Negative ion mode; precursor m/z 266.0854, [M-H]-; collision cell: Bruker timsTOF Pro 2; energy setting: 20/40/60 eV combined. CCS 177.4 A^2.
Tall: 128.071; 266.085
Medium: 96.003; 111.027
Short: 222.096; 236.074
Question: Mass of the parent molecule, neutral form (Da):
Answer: 267.0929
Question: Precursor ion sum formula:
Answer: C13H16NO3S-
Question: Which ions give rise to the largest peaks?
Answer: 222.096 C12H16NOS-, 128.071 C6H10NO2-, 111.027 C6H7S-, 96.003 C5H4S-
Question: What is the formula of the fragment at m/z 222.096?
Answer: C12H16NOS-
Question: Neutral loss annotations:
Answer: CO2 (carbon dioxide) to 222.096
Question: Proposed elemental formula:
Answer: C13H17NO3S
Question: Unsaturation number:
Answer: 6
Question: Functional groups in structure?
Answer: carboxylic acid, amide, pyrrolidine, thiophene
Question: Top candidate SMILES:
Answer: s1cccc1C(C)C(=O)N1CCC(C)(C(=O)O)C1
